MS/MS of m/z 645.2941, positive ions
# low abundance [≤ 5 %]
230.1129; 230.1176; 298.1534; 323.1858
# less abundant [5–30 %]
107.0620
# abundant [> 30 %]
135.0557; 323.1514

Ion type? [2M+H]+
Enter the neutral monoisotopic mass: 322.1430
Which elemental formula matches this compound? C18H18N4O2
Q: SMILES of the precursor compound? Cc1coc(-c2cc(NC(=O)CCc3ccncn3)ccc2C)n1
Which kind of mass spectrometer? Bruker timsTOF Pro 2
Which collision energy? 20/40/60 eV combined
CCS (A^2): 238.1
